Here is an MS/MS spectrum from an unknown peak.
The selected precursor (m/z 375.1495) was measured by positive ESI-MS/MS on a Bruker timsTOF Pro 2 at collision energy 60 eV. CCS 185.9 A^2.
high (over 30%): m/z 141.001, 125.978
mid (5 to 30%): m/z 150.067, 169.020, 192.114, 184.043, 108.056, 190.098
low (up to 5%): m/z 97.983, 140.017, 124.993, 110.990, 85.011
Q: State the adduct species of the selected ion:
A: [M+H]+
Q: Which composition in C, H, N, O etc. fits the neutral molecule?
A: C18H22N4O3S
Q: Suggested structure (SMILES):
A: COc1ccsc1C(=O)N1CCOC(c2ccnc(N3CCCC3)n2)C1
